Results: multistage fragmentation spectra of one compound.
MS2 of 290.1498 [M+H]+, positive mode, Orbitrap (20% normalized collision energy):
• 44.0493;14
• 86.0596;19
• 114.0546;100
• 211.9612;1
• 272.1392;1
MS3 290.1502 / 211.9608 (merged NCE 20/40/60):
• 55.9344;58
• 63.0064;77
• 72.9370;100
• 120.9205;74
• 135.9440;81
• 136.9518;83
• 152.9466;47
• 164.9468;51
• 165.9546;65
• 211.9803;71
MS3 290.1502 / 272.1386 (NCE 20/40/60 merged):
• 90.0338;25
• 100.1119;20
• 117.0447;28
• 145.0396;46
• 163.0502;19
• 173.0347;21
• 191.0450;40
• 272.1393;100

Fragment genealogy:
C15H20N3O3+, minus H2O gives C15H18N3O2+
{"formula": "C15H19N3O3", "smiles": "CC(=O)N(C)CC(=O)N1c2ccccc2NC(=O)CC1C"}
